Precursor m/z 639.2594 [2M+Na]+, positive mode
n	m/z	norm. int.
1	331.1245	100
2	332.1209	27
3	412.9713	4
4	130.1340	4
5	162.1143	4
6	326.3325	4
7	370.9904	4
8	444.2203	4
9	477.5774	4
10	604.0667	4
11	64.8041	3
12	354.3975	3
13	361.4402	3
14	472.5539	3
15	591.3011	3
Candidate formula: C16H18F2N2O2. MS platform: Bruker timsTOF Pro 2. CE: 60 eV. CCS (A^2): 253.6.
